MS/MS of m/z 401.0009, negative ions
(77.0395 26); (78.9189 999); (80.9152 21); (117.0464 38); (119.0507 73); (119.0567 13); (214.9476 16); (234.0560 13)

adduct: [M-H]-
formula: C15H11BrN6O3
diagnostic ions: 78.9189 = bromide
groups: amide, nitro, benzene ring, aryl bromide
smiles: O=C(Cn1nnc(-c2ccccc2)n1)Nc1ccc([N+](=O)[O-])cc1Br
instrument: Bruker timsTOF Pro 2
collision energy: 60 eV
ccs: 185.2
